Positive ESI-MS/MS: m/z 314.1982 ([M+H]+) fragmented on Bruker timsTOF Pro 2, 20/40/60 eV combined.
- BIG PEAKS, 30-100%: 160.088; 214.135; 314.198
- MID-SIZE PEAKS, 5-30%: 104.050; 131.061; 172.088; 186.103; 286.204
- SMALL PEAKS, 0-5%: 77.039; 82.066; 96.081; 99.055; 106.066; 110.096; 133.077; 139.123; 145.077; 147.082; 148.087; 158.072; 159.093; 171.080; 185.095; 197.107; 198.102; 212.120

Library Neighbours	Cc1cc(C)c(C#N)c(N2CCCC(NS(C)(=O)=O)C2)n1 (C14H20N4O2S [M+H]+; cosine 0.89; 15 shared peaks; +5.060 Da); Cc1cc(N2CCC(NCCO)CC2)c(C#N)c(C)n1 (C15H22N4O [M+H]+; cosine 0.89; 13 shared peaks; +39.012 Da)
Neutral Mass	313.1903
Candidate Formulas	C17H23N5O (+2.1 ppm), C17H31NS2 (+3.6 ppm), C9H27N7O3S (+4.2 ppm), C12H29FN3O3P (-6.8 ppm); 17 CHNOPSFCl formulas within 10 ppm
Formula	C17H23N5O
Fragments	214.135 C13H16N3+; 186.103 C11H12N3+; 160.088 C9H10N3+
Smiles	Cc1cc(C)c(C#N)c(N2CCCC(N3CCNCC3=O)C2)n1
Name	4,6-dimethyl-2-[3-(2-oxopiperazin-1-yl)piperidin-1-yl]pyridine-3-carbonitrile
